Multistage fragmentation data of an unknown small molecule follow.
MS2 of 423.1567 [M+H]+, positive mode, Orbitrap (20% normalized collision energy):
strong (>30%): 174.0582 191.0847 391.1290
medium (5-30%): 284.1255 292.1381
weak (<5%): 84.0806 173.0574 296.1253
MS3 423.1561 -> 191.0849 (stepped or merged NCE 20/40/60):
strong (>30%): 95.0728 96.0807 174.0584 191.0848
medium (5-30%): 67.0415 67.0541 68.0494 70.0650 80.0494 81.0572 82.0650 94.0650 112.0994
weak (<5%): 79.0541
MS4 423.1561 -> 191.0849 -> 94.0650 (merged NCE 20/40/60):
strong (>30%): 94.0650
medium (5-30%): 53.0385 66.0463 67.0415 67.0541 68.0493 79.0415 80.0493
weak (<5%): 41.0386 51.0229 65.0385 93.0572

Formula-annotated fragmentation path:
C18H26F3N2O4S+ -(C11H11F3O2)-> C7H15N2O2S+ -(CH7NO2S)-> C6H8N+
Neutral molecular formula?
C18H25F3N2O4S
Connectivity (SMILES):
COC1(CNC(=O)CCc2ccc(C(F)(F)F)cc2)CCN(S(C)(=O)=O)CC1
